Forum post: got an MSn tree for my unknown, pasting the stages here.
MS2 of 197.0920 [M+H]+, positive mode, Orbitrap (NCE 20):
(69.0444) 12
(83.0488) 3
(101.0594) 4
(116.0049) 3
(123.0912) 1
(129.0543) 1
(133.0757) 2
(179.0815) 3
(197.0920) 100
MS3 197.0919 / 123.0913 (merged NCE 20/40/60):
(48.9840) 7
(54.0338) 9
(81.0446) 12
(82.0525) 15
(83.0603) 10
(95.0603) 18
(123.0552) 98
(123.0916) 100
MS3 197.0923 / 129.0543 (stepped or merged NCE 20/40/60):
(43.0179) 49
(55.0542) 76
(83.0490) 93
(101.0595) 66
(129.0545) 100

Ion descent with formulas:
C9H13N2O3+, minus C2H2O3 gives C7H11N2+
C9H13N2O3+, minus C3H4N2 gives C6H9O3+
What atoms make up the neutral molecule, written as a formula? C9H12N2O3. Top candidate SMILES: c1cncn1CC1CCC(C(=O)O)O1.
